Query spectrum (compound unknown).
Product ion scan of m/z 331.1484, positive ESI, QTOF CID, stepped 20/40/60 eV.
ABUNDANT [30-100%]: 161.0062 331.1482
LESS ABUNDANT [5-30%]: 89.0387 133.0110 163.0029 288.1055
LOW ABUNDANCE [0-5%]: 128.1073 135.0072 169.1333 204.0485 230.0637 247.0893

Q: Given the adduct [M+H]+, what is the neutral mass? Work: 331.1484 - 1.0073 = 330.1411 Da.
Candidate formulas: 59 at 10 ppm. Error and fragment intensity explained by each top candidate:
C12H21F3N2O5 +2.6 ppm, 84%
C18H22N2O2S +2.8 ppm, 94%
C10H18N8O5 +3.4 ppm, 94%
C13H23ClN6S +5.4 ppm, 92%
C10H18N8O5 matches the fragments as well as C18H22N2O2S; still, the formula is C18H22N2O2S (+2.8 ppm, RDBE 9).
Product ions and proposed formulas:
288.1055 C16H18NO2S+, loss of C2H5N
230.0637 C13H12NOS+, loss of C5H11NO
204.0485 C11H10NOS+, loss of C7H13NO
161.0062 C9H5OS+, loss of C9H18N2O
133.0110 C8H5S+, loss of C10H18N2O2
Suggested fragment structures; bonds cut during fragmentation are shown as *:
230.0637 *CCN(CC*)C(=O)c1cc2ccccc2s1
161.0062 *C(=O)c1cc2ccccc2s1
133.0110 *c1cc2ccccc2s1
The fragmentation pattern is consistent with O=C(c1cc2ccccc2s1)N1CCN(CC2CCCO2)CC1, formula C18H22N2O2S.
A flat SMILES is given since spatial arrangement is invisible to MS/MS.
